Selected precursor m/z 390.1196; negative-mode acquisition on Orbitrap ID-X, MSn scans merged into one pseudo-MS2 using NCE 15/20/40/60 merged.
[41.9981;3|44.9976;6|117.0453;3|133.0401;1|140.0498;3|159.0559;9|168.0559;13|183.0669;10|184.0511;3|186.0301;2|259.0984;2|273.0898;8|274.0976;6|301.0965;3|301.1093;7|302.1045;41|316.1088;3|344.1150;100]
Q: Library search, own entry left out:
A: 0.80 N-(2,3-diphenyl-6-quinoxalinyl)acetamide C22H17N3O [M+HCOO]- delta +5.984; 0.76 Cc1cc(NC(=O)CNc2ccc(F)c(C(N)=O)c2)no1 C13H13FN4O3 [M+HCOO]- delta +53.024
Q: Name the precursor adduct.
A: [M+HCOO]-
Q: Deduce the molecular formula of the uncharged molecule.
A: C19H15N5O2
Q: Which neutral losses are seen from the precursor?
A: CH2O2 (formic acid from the adduct) to 344.1150
Q: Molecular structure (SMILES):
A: CC(=O)Nc1cccc(-c2nc(-c3cccc(-c4ccn[nH]4)c3)no2)c1
Q: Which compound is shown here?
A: N-(3-{3-[3-(1H-PYRAZOL-5-YL)PHENYL]-1,2,4-OXADIAZOL-5-YL}PHENYL)ACETAMIDE
